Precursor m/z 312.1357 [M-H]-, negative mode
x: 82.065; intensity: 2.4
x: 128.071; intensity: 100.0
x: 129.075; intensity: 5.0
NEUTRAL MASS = 313.1426
CANDIDATE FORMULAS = C17H19N3O3 (+1.1 ppm), C14H20FN3O4 (-2.6 ppm), C12H28ClN3S2 (+5.3 ppm); 35 CHNOPSFCl formulas within 10 ppm
FORMULA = C17H19N3O3
SMILES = O=C(O)C1CCCCN1C(=O)Cc1cnn(-c2ccccc2)c1
INSTRUMENT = Bruker timsTOF Pro 2
COLLISION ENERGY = 60 eV
CCS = 176.4
